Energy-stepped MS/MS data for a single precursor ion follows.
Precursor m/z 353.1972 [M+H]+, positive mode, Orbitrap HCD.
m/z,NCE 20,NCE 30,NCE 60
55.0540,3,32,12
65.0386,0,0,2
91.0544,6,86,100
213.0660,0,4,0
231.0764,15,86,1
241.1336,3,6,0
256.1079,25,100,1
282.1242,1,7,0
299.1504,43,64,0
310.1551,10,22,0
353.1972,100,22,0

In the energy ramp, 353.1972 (C20H25N4O2+) starts as the base peak and 91.0544 (C7H7+) ends as it.
{"fragments": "310.1551 C18H20N3O2+, 299.1504 C16H19N4O2+, 256.1079 C14H14N3O2+, 91.0544 C7H7+, 55.0540 C4H7+", "formula": "C20H24N4O2", "smiles": "O=C(c1cnc(OCc2ccccc2)cn1)N1CCN(CC2CC2)CC1"}
